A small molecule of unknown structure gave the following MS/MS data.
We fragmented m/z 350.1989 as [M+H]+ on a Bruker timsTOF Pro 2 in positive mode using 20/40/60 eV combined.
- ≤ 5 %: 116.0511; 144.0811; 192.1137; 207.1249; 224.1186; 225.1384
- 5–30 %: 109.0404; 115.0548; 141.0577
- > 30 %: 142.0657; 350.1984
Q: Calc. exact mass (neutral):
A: 349.1903
Q: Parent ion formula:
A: C20H24N5O+
Q: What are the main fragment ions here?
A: 225.1384 C15H17N2+, 142.0657 C10H8N+, 141.0577 C10H7N+, 109.0404 C5H5N2O+
Q: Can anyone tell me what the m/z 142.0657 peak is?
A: C10H8N+
Q: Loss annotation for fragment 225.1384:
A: C5H7N3O
Q: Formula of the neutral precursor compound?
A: C20H23N5O
Q: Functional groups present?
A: amide; tertiary amine; benzene ring; pyridine; pyrrolidine; pyrazole
Q: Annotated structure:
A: c1c(C(=O)NCC2CCCN2Cc2ccc3ncccc3c2)cnn1C
Q: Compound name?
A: 1-methyl-N-({1-[(quinolin-6-yl)methyl]pyrrolidin-2-yl}methyl)-1H-pyrazole-4-carboxamide
